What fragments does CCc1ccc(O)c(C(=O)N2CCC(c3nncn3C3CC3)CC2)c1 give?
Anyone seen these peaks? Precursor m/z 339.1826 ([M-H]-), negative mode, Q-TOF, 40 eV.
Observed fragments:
Large, 30-100%: 151.0987 [C7H11N4-] / 339.1820 [C19H23N4O2-] | Medium, 5-30%: 121.0653 [C8H9O-] / 122.0714 [C6H8N3-] / 146.0617 [C9H8NO-] / 149.0599 [C9H9O2-] / 164.0721 [C9H10NO2-] / 299.1521 [C16H19N4O2-]
